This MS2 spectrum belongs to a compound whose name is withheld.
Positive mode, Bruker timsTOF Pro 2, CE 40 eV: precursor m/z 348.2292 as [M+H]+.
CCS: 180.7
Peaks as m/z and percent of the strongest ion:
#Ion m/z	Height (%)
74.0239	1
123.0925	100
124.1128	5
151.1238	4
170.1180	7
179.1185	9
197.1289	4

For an [M+H]+ ion, the uncharged species has mass 348.2292 - 1.0073 = 347.2219 Da.
10 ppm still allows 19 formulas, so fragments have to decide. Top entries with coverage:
C12H29N9OS +1.0 ppm, 99%
C19H29N3O3 +3.0 ppm, 100%
C13H30N7O2P +5.9 ppm, 100%
C12H26FN9O2 +7.4 ppm, 100%
C14H27F2N7O -7.5 ppm, 99%
Tie-break: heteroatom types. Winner C19H29N3O3 (+3.0 ppm, RDBE 7); runner-up C13H30N7O2P needs more element kinds.
The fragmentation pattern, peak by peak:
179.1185 C10H15N2O+, loss of C9H15NO2
170.1180 C9H16NO2+, loss of C10H14N2O
151.1238 C9H15N2+, loss of C10H15NO3
124.1128 C8H14N+, loss of C11H16N2O3
123.0925 C7H11N2+, loss of C12H19NO3
Fragment-to-structure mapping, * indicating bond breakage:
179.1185 *C(=O)C(C)Cc1c(C)nn(C)c1C
170.1180 *N1C(C(=O)O)CC2CCCCC21
151.1238 *C(C)Cc1c(C)nn(C)c1C
124.1128 *C1CC2CCCCC2N1*
Annotation: Cc1nn(C)c(C)c1CC(C)C(=O)N1C(C(=O)O)CC2CCCCC21, C19H29N3O3
